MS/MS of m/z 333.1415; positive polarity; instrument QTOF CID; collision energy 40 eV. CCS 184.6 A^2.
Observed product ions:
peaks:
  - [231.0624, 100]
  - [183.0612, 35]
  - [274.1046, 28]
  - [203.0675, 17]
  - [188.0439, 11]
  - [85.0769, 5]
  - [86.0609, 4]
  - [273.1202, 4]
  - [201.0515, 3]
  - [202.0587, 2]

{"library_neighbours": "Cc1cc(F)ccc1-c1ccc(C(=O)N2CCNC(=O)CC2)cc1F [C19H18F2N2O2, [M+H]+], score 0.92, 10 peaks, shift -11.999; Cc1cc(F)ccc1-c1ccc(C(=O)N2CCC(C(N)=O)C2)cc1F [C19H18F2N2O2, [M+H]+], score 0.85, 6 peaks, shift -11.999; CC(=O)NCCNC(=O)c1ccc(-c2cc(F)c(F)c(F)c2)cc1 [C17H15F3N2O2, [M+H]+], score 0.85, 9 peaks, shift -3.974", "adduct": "[M+H]+", "neutral_mass": "332.1336", "candidate_formulas": "C19H22FO2P (+0.2 ppm), C9H20F3N6O2P (+1.4 ppm), C18H18F2N2O2 (+1.8 ppm), C14H24ClF3O3 (-7.2 ppm), C24H16N2 (+8.7 ppm); 62 CHNOPSFCl formulas within 10 ppm", "formula": "C18H18F2N2O2", "fragments": "274.1046 C16H14F2NO+, 231.0624 C14H9F2O+, 203.0675 C13H9F2+", "smiles": "CC(=O)NCCNC(=O)c1ccc(-c2ccc(F)cc2C)c(F)c1"}
